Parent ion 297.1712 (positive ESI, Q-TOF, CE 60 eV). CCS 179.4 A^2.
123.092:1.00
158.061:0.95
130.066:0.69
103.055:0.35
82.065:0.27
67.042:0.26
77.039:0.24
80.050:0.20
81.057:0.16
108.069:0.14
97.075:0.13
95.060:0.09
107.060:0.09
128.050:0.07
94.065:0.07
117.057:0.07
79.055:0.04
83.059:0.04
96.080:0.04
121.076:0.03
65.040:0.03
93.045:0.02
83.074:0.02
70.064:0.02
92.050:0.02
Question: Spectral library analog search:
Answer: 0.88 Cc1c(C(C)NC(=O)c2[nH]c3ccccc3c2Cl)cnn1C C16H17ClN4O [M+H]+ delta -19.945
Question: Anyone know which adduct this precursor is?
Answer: [M+H]+
Question: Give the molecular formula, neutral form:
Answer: C17H20N4O
Question: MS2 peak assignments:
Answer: 158.061 C10H8NO+; 130.066 C9H8N+; 123.092 C7H11N2+; 108.069 C6H8N2+; 97.075 C5H9N2+; 95.060 C5H7N2+; 80.050 C5H6N+; 77.039 C6H5+
Question: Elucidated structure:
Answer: Cc1c(C(C)NC(=O)c2cn(C)c3ccccc23)cnn1C
